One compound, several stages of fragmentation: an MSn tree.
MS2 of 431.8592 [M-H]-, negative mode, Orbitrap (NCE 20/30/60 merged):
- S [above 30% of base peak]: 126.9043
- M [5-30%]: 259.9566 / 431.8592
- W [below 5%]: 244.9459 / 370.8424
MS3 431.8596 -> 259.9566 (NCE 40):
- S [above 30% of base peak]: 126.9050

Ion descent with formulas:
C9H8I2NO3- -(CHIO2)-> C8H7INO-
- Provide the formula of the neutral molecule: C9H9I2NO3
- What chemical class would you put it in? Carboxylic acids and derivatives
- Structural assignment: c1(O)c(I)cc(CC(N)C(=O)O)cc1I
- Compound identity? 3,5-Diiodo-L-tyrosine
- Most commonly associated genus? Homo
